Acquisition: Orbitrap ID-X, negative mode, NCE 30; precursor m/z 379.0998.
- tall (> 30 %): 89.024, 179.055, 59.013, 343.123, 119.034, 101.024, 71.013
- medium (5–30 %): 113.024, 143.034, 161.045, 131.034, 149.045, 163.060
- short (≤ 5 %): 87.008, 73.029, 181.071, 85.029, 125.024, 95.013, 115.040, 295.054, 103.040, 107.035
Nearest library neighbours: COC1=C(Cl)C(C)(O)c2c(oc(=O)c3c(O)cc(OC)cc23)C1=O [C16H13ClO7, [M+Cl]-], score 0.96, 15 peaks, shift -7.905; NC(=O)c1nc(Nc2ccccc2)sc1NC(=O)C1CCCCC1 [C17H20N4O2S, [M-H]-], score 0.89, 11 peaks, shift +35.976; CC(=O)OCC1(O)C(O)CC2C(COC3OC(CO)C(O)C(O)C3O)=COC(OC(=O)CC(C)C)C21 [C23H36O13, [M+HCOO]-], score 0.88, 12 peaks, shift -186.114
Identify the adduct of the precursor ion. [M+Cl]-
Candidate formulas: C14H24ClF3N2S (+0.9 ppm), C11H19F3N4O5 (-1.0 ppm), C12H24O11 (-4.3 ppm), C12H15F3N8O (-4.9 ppm); 33 CHNOPSFCl formulas within 5 ppm
Molecular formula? C12H24O11
Molecular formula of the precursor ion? C12H24ClO11-
Interpreted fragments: 343.123 C12H23O11-, 179.055 C6H11O6-, 119.034 C4H7O4-, 89.024 C3H5O3-, 59.013 C2H3O2-
What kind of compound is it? Fatty acyl glycosides
NP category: Carbohydrates; Saccharides; Disaccharides
Output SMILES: C1(O)C(O)C(CO)OC(OC(C(O)CO)C(O)C(O)CO)C1O
In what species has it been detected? Helianthus annuus
